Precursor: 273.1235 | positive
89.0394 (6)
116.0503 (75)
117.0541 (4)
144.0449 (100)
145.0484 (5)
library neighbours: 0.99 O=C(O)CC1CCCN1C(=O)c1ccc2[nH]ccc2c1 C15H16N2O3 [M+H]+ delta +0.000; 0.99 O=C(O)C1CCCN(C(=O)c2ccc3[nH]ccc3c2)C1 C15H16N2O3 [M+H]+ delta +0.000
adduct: [M+H]+
candidate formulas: C15H16N2O3 (+0.5 ppm), C11H20F3O2P (+3.4 ppm), C9H17N6O2P (+4.3 ppm), C15H19ClF2 (+6.9 ppm), C9H18F2N2O5 (-7.9 ppm); 28 CHNOPSFCl formulas within 10 ppm
formula: C15H16N2O3
fragments: 144.0449 C9H6NO+, 116.0503 C8H6N+
smiles: O=C(O)CC1CCCN1C(=O)c1cccc2cc[nH]c12
instrument: Bruker timsTOF Pro 2
collision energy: 40 eV
ccs: 160.5
